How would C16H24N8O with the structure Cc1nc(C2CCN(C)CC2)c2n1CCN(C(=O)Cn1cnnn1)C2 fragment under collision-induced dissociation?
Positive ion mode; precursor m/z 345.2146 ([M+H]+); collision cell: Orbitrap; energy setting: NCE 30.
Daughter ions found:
STRONG [>30%]: [70.0646 [C4H8N+] 317.2087]
MEDIUM [5-30%]: [96.0802 [C6H10N+] 98.0958 [C6H12N+] 274.1664 286.1667 315.1931]
WEAK [<5%]: [42.0336 [C2H4N+] 126.0656 149.1068 [C9H13N2+] 202.1334 [C12H16N3+] 231.1604 [C13H19N4+] 233.1760 [C13H21N4+] 235.1917 [C13H23N4+] 245.1761 [C14H21N4+] 345.2147 [C16H25N8O+]]
